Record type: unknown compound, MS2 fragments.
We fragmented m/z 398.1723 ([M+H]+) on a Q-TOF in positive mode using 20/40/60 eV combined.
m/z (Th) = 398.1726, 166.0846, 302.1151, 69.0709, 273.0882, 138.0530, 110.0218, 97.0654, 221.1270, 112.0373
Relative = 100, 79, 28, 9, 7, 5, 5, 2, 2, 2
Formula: C16H26F3N3O3S
Smiles: O=C(C1CCCC1)N1CC(S(=O)(=O)NC2CCCN(CC(F)(F)F)C2)C1
